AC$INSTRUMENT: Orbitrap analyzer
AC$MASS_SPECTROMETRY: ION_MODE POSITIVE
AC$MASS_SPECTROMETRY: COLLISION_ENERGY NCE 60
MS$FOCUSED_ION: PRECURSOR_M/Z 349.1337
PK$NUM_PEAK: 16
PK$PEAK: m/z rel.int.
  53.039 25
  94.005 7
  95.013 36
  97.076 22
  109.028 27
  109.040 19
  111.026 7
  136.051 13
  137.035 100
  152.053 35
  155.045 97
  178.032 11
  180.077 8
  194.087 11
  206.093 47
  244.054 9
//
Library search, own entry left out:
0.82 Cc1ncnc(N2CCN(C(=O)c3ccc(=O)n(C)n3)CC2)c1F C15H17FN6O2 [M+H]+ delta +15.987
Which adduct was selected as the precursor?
[M+H]+
From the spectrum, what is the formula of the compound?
C16H20N4O3S
Canonical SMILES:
Cn1nc(C(=O)N2CCN(CC(O)c3cccs3)CC2)ccc1=O
